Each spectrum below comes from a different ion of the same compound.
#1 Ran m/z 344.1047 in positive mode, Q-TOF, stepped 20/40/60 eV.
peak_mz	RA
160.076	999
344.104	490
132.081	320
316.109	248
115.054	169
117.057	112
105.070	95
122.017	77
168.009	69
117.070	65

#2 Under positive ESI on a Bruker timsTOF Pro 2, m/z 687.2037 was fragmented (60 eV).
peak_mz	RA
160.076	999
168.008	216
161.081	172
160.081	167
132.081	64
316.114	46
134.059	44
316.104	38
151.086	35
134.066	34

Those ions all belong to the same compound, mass 343.0974 from 344.1047 as [M+H]+; 343.0982 from 687.2037 as [2M+H]+.
formula: C17H14FN3O4
fragments: from the [M+H]+ precursor, 316.109 C16H15FN3O3+; 160.076 C10H10NO+; 132.081 C9H10N+; 117.057 C8H7N+; 115.054 C9H7+
smiles: CC(NC(=O)c1ccc([N+](=O)[O-])cc1F)c1ccc2c(c1)CC(=O)N2
name: 2-fluoro-4-nitro-N-[1-(2-oxo-2,3-dihydro-1H-indol-5-yl)ethyl]benzamide
